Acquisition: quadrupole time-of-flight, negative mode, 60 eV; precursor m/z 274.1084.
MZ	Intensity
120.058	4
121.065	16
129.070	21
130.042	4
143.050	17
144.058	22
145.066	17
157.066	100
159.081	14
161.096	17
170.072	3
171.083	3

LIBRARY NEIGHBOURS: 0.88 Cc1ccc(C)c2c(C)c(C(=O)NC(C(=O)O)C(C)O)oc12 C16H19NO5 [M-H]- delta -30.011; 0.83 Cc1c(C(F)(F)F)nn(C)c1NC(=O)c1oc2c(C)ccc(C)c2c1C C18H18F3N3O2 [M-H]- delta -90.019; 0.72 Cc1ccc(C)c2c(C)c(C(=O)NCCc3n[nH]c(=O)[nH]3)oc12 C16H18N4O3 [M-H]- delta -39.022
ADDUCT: [M-H]-
FORMULA: C15H17NO4
SMILES: C(C)(NC(=O)c1oc2c(C)ccc(C)c2c1C)C(=O)O
